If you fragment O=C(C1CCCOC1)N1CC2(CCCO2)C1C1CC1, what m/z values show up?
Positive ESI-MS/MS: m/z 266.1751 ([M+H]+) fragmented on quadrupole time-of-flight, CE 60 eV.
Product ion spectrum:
STRONG (above 30% of base peak)	67.054 [C5H7+],91.054 [C7H7+]
MEDIUM (5-30%)	65.039 [C5H5+],77.039 [C6H5+],79.053 [C6H7+],93.058 [C6H7N+],94.066 [C6H8N+],95.050 [C6H7O+],107.071,108.080 [C7H10N+]
WEAK (below 5%)	80.063 [C6H8+],137.099 [C9H13O+]
CCS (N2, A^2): 158.7
